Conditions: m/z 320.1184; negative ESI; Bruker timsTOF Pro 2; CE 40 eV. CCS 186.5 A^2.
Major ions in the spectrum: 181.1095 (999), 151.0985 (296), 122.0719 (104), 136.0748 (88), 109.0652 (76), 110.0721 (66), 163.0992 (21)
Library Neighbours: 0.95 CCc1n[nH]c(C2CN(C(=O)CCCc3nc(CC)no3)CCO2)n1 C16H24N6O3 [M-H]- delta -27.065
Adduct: [M-H]-
Formula: C14H19N5O2S
Rdbe: 8
Groups: amide; morpholine; thiazole
Smiles: CCc1n[nH]c(C2CN(C(=O)CCc3cscn3)CCO2)n1
